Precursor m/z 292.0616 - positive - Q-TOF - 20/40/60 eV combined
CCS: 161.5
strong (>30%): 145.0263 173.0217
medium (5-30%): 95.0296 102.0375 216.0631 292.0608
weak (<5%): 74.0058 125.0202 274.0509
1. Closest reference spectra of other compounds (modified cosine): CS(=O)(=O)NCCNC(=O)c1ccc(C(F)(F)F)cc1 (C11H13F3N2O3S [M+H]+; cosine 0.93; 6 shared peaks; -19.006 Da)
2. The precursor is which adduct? [M+H]+
3. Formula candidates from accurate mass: C11H15Cl2N3O2 (+0.7 ppm), C12H12F3NO2S (+0.8 ppm), C8H11FN5O4P (+3.6 ppm), C11H11F2NO6 (-3.8 ppm), C11H10N5O3P (+7.6 ppm); 48 CHNOPSFCl formulas within 10 ppm
4. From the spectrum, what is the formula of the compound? C12H12F3NO2S
5. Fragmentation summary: 216.0631 C10H9F3NO+, 173.0217 C8H4F3O+, 145.0263 C7H4F3+, 125.0202 C7H3F2+, 102.0375 C4H8NS+
6. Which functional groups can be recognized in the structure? amide; benzene ring; trifluoromethyl
7. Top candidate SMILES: O=C(c1ccc(C(F)(F)F)cc1)N1CCS(=O)CC1
